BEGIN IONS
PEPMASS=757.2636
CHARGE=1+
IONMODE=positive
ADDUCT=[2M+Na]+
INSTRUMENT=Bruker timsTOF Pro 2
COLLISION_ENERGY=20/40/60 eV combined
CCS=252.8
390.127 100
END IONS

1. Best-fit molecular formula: C15H16F3N7O
2. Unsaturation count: 10
